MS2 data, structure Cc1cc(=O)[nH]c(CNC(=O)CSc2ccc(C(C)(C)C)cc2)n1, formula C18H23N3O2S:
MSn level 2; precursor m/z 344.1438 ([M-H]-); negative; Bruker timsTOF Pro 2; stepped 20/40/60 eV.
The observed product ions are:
strong (>30%): 138.067 344.145
medium (5-30%): 109.041 165.075 136.051 149.043 150.050 178.062
